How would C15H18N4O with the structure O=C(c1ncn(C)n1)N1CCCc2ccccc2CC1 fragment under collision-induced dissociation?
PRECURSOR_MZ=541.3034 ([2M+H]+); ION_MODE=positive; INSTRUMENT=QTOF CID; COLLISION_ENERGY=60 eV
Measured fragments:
High [> 30 %]:
271.1562
Mid [5–30 %]:
110.0354, 117.0701, 119.0864, 145.1014
Low [≤ 5 %]:
91.0547, 127.0615, 130.0777
Ion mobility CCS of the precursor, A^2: 226.1
